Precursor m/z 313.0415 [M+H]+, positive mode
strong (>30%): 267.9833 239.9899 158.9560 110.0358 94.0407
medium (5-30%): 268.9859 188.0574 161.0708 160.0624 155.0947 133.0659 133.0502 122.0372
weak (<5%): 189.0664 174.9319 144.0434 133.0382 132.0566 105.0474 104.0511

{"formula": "C10H13BrN6O", "precursor_ion": "C10H14BrN6O+", "smiles": "CN(C)C(=O)c1cn[nH]c1NCc1[nH]ncc1Br", "name": "5-{[(4-bromo-1H-pyrazol-5-yl)methyl]amino}-N,N-dimethyl-1H-pyrazole-4-carboxamide", "instrument": "Bruker timsTOF Pro 2", "collision_energy": "40 eV", "ccs": "161.4"}
